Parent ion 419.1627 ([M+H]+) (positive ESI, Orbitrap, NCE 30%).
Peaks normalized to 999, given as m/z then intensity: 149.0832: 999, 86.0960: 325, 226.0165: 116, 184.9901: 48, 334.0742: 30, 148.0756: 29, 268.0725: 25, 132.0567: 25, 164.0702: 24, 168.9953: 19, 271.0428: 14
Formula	C21H26N2O5S
Smiles	COc1ccccc1C(CNS(=O)(=O)c1ccc2c(c1)OCO2)N1CCCCC1
